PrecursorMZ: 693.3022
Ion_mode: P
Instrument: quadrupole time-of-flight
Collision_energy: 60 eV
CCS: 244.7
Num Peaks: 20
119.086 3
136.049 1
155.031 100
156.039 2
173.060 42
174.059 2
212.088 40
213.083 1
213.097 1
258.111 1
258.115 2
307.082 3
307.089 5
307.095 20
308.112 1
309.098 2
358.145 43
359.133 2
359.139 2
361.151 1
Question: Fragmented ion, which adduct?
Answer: [2M+Na]+
Question: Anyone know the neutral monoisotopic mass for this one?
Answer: 335.1555
Question: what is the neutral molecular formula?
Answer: C18H25NO3S
Question: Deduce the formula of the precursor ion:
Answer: C36H50N2NaO6S2+
Question: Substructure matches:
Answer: amide, sulfone, benzene ring
Question: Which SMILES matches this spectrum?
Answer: CCc1ccccc1CC(=O)N1CCCS(=O)(=O)CC1C1CC1
